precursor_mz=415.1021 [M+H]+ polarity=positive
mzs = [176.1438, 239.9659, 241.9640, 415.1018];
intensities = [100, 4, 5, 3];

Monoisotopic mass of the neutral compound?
414.0943
Q: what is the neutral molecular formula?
C21H23BrN2O2
Give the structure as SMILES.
O=C(NCC(=O)N1CCC(Cc2ccccc2)CC1)c1ccc(Br)cc1
Instrument:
Bruker timsTOF Pro 2
Collision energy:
20 eV
Collision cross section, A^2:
201.8
